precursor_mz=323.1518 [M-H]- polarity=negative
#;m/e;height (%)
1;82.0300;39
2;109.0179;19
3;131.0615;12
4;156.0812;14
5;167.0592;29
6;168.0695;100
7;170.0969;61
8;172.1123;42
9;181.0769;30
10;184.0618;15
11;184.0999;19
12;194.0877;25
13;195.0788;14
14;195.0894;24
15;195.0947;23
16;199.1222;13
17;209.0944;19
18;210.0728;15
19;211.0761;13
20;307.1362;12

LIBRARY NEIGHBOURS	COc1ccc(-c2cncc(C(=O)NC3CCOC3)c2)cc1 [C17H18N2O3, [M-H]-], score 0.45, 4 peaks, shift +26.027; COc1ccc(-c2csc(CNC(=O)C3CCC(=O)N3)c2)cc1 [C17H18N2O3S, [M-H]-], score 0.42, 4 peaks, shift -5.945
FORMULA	C18H20N4O2
PRECURSOR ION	C18H19N4O2-
FRAGMENTS	170.0969 C12H12N-; 168.0695 C11H8N2-; 82.0300 C4H4NO-
GROUPS	amide, benzene ring, pyrazole
SMILES	CCCc1c(NC(=O)c2cc(C)no2)cnn1-c1cccc(C)c1
INSTRUMENT	Bruker timsTOF Pro 2
COLLISION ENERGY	40 eV
CCS	187.5
